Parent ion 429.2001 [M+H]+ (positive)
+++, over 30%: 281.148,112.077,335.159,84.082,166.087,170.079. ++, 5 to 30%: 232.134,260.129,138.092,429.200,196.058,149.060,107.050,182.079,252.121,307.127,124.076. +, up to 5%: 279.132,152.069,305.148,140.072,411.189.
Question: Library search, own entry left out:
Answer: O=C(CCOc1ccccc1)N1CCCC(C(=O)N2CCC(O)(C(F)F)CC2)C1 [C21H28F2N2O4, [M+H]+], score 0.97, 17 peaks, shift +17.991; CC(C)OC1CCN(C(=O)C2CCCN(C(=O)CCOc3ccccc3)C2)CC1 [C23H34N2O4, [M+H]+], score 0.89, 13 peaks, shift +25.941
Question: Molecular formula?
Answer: C21H27F3N2O4
Question: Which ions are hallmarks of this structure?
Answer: 84.082 = tetrahydropyridinium (piperidine type)
Question: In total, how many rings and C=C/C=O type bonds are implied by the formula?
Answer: 8
Question: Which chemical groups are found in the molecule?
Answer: amide; alcohol; benzene ring; piperidine; trifluoromethyl
Question: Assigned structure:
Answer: O=C(CCOc1ccccc1)N1CCCC(C(=O)N2CCC(O)(C(F)(F)F)CC2)C1
Question: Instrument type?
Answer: Bruker timsTOF Pro 2
Question: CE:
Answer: 40 eV
Question: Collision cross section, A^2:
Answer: 189.5
